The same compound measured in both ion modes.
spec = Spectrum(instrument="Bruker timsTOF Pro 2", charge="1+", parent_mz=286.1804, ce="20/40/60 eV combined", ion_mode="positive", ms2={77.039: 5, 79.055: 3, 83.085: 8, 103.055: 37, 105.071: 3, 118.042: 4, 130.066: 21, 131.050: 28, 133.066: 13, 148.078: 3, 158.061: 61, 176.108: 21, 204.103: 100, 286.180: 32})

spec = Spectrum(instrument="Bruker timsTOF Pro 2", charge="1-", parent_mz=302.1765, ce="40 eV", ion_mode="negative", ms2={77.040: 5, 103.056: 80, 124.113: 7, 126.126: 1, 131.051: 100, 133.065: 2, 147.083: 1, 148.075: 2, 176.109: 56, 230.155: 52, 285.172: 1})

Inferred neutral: 303.1837 from 286.1804 as [M+H-H2O]+, 303.1838 from 302.1765 as [M-H]-
Q: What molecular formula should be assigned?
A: C18H25NO3
Q: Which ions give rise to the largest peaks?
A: from the [M+H-H2O]+ precursor, 204.103 C12H14NO2+, 176.108 C11H14NO+, 158.061 C10H8NO+, 131.050 C9H7O+, 103.055 C8H7+
Q: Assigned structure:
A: C1CCC(N(CC)C(=O)CCc2ccccc2C(=O)O)CC1
